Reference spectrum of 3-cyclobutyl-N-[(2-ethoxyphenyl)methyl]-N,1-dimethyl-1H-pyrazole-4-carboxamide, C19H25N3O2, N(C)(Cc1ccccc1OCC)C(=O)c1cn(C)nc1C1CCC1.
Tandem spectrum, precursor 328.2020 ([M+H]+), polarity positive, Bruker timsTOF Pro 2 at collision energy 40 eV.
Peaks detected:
#1 79.055,5.6
#2 82.030,5.2
#3 91.055,100.0
#4 105.071,5.0
#5 107.050,21.2
#6 107.086,25.6
#7 115.055,5.2
#8 117.071,7.8
#9 135.056,36.5
#10 135.081,69.3
#11 135.093,9.2
#12 163.087,43.4
CCS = 180.2
